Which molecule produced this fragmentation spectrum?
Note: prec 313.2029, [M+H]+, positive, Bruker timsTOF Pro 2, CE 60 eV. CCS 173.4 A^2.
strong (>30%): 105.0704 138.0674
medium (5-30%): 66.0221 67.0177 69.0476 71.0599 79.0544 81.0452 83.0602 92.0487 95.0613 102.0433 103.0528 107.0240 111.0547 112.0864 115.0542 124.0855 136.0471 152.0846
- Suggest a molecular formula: C18H24N4O
- Enter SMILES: Cc1cnccc1C(C)NCc1cccnc1N1CCOCC1
